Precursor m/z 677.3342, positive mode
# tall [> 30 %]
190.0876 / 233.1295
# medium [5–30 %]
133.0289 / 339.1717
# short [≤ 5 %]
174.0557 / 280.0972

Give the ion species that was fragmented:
[2M+H]+
Which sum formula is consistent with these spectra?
C20H22N2O3
Annotated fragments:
339.1717 C20H23N2O3+, 233.1295 C13H17N2O2+, 190.0876 C11H12NO2+, 133.0289 C8H5O2+
Proposed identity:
N-ethyl-N-methyl-3-(2,3,4,5-tetrahydro-1,4-benzoxazepine-4-carbonyl)benzamide
Propose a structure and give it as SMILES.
CCN(C)C(=O)c1cccc(C(=O)N2CCOc3ccccc3C2)c1
Instrument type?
Bruker timsTOF Pro 2
CE:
60 eV
CCS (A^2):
247.8
